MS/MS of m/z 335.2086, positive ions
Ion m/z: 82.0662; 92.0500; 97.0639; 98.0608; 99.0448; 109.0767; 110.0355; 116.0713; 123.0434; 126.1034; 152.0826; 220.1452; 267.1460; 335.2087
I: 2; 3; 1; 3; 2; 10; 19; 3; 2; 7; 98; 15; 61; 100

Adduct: [M+H]+
Formula: C17H26N4O3
Precursor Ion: C17H27N4O3+
Smiles: CCCc1c(NC(=O)NC2CC(C(=O)O)C2)cnn1C1CCCC1
Instrument: Bruker timsTOF Pro 2
Collision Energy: stepped 20/40/60 eV
Ccs: 188.1
